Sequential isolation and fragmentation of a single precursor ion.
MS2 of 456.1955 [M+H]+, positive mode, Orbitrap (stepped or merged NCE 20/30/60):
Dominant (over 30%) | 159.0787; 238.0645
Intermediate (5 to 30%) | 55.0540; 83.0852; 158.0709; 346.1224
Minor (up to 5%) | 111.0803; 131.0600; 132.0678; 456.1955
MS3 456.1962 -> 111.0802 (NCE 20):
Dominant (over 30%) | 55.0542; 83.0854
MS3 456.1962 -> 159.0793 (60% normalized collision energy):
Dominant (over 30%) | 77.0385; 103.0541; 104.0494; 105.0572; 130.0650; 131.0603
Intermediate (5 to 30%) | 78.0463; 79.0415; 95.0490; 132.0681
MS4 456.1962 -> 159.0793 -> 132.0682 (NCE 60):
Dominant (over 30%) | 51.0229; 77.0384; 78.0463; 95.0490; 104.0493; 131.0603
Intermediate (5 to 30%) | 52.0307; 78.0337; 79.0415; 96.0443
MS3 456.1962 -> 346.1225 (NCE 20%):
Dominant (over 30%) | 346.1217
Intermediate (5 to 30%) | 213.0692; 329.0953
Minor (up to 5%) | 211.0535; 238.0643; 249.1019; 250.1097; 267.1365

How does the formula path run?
C24H30N3O4S+ -(C17H19N3O3S)-> C7H11O+
C24H30N3O4S+ -(C7H10O)-> C17H20N3O3S+
Formula	C24H29N3O4S
Smiles	COc1ccc(C2CC(c3cccc(NS(C)(=O)=O)c3)=NN2C(=O)C2CCCCC2)cc1
